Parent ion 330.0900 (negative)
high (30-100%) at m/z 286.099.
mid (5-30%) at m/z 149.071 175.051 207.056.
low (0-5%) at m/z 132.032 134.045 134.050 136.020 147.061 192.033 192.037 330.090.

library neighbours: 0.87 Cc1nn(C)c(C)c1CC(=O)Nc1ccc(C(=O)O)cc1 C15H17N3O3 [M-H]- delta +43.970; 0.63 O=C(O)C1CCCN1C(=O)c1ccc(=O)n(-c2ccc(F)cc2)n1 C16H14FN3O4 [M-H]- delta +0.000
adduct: [M-H]-
formula: C16H14FN3O4
precursor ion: C16H13FN3O4-
fragments: 286.099 C15H13FN3O2-; 175.051 C9H7N2O2-; 149.071 C8H9N2O-
smiles: CN(CC(=O)Nc1cccc(F)c1)C(=O)c1ccc(C(=O)O)nc1
instrument: Bruker timsTOF Pro 2
collision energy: 20 eV
ccs: 181.9
